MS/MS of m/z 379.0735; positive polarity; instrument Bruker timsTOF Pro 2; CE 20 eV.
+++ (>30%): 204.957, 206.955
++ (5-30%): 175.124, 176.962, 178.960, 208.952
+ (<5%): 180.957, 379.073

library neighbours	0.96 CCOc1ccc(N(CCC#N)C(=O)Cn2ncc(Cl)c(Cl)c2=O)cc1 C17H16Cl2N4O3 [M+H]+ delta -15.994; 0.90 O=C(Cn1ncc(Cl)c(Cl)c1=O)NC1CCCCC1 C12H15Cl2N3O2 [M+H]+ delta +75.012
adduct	[M+H]+
formula	C17H16Cl2N4O2
fragments	204.957 C6H3Cl2N2O2+; 176.962 C5H3Cl2N2O+; 175.124 C11H15N2+
smiles	Cc1ccc(N(CCC#N)C(=O)Cn2ncc(Cl)c(Cl)c2=O)cc1C
